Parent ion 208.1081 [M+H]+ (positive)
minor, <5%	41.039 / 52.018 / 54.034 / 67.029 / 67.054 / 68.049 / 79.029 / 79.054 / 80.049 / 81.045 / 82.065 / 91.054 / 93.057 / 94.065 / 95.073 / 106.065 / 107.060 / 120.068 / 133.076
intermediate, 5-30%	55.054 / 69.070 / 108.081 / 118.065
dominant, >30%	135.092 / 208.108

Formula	C10H13N3O2
Precursor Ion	C10H14N3O2+
Smiles	O=C(O)c1cc(N2CCCCC2)ncn1
Name	6-(piperidin-1-yl)pyrimidine-4-carboxylic acid
Instrument	Orbitrap ID-X, MSn scans merged into one pseudo-MS2
Collision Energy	stepped or merged NCE 20/40/45/60
